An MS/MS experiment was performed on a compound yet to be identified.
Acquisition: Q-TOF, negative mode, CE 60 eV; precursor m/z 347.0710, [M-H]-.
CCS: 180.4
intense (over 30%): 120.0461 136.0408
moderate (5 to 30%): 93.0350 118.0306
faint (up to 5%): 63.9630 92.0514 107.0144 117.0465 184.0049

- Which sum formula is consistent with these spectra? C16H16N2O5S
- Proposed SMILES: NC(=O)c1ccc(S(=O)(=O)NCc2ccc3c(c2)OCCO3)cc1
